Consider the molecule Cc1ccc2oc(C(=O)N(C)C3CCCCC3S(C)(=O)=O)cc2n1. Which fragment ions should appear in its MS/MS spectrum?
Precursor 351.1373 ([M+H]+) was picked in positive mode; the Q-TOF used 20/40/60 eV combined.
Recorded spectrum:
133.0526:13 (C8H7NO+);
134.0603:11 (C8H8NO+);
150.0919:14;
160.0762:7;
161.0734:7;
214.1229:8;
271.1448:7 (C16H19N2O2+);
351.1390:100 (C17H23N2O4S+)
CCS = 185.4
